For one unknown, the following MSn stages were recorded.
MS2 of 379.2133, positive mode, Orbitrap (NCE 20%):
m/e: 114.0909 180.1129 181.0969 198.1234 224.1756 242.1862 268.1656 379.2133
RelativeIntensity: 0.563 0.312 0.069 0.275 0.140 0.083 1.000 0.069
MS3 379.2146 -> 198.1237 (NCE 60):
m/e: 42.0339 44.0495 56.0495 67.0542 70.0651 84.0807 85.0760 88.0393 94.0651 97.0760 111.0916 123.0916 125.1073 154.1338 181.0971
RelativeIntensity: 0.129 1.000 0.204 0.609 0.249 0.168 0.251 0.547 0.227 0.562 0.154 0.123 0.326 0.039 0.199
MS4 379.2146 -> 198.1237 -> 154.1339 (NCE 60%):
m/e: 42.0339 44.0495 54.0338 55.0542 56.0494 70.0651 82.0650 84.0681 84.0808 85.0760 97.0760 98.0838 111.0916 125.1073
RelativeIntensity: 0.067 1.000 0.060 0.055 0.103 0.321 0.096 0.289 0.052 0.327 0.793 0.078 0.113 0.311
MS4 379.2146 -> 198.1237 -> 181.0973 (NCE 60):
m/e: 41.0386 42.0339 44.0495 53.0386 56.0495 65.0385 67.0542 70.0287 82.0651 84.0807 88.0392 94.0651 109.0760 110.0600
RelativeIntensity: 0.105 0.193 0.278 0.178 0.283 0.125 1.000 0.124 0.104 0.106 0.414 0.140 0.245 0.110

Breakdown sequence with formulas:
C19H28FN4O3+ -(C10H12FNO)-> C9H16N3O2+ -(CO2)-> C8H16N3+
C19H28FN4O3+ -(C10H12FNO)-> C9H16N3O2+ -(H3N)-> C9H13N2O2+
Question: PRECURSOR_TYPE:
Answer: [M+H]+
Question: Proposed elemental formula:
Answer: C19H27FN4O3
Question: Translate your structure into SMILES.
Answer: O=C(NCCNC(=O)C1CCCN(C(=O)Nc2ccccc2F)C1)C(C)C
